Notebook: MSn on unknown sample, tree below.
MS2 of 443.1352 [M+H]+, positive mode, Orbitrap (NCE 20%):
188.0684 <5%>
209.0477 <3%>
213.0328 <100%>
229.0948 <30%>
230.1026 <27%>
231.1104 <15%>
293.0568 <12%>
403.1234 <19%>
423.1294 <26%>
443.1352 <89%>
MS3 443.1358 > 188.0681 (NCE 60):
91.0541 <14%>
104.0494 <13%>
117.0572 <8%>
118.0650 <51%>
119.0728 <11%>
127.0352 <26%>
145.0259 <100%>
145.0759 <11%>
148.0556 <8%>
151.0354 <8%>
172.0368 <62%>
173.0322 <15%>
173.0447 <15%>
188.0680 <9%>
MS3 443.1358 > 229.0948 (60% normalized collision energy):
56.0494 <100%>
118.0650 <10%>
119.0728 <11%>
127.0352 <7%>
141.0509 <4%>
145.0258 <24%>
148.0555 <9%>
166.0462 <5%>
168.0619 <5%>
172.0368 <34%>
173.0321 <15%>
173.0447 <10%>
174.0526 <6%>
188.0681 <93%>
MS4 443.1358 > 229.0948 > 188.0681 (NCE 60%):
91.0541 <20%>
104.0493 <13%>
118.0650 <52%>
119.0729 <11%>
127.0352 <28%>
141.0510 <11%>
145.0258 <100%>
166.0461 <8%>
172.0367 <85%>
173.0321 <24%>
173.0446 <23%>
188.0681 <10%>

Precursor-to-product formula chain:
C19H22F3N4O3S+ -(C10H13N3O3S)-> C9H9F3N+
C19H22F3N4O3S+ -(C8H10N2O3S)-> C11H12F3N2+ -(C2H3N)-> C9H9F3N+
- What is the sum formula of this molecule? C19H21F3N4O3S
- Proposed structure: O=C1NCCCn2cc(S(=O)(=O)N3CCN(c4cccc(C(F)(F)F)c4)CC3)cc21
- Proposed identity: 8-({4-[3-(TRIFLUOROMETHYL)PHENYL]PIPERAZIN-1-YL}SULFONYL)-1H,2H,3H,4H,5H-PYRROLO[1,2-A][1,4]DIAZEPIN-1-ONE
